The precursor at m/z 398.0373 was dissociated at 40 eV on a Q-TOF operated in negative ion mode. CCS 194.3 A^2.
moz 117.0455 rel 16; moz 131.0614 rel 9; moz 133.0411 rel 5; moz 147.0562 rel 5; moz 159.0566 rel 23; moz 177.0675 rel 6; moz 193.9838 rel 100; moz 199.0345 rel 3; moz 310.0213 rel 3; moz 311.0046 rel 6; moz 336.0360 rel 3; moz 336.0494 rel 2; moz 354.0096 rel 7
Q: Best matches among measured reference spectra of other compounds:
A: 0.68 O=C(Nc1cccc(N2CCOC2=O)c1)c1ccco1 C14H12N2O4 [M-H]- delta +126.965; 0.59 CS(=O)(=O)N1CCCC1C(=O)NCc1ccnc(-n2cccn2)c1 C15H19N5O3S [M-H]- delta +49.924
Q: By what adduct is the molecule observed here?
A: [M-H]-
Q: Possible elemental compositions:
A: C19H14ClN3O3S (+0.3 ppm), C16H9N5O8 (-1.3 ppm), C22H7F2N3O3 (-2.4 ppm), C14H15Cl2N7OS (+2.5 ppm), C13H14Cl2F3N5O2 (-7.7 ppm); 212 CHNOPSFCl formulas within 10 ppm
Q: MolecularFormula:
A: C19H14ClN3O3S
Q: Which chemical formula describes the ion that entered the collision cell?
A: C19H13ClN3O3S-
Q: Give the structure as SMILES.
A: O=C(Nc1ccccc1N1CCOC1=O)c1csc(-c2cccc(Cl)c2)n1
